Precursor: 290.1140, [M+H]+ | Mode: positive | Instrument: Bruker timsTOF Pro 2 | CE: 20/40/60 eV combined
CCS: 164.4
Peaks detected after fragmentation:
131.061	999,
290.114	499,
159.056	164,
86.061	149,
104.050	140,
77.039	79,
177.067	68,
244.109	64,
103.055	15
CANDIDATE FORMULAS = C14H15N3O4 (+1.6 ppm), C9H15F4N3O3 (+6.1 ppm), C13H18F2NO2P (+8.3 ppm); 32 CHNOPSFCl formulas within 10 ppm
FORMULA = C14H15N3O4
SMILES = O=C(O)C1CN(C(=O)Cc2n[nH]c3ccccc23)CCO1
NAME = 4-[2-(1H-indazol-3-yl)acetyl]morpholine-2-carboxylic acid
